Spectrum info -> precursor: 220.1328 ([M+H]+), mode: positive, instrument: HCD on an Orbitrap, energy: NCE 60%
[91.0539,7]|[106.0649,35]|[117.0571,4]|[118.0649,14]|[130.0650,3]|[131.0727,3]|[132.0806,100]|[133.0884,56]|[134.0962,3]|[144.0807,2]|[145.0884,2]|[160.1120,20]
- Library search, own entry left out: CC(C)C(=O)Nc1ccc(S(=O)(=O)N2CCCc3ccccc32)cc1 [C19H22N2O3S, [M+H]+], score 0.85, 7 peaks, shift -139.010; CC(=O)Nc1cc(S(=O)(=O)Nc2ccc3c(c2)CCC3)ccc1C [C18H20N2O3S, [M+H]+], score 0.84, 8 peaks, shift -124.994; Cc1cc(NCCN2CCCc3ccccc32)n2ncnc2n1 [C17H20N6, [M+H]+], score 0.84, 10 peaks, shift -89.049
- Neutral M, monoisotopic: 219.1259
- Composition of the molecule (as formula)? C13H17NO2
- Assign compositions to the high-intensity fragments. 160.1120 C11H14N+; 133.0884 C9H11N+; 132.0806 C9H10N+; 118.0649 C8H8N+; 106.0649 C7H8N+
- Which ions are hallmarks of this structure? 91.0539 = benzyl/tropylium
- Please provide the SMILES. c12ccccc1CCCN2C(C)CC(=O)O
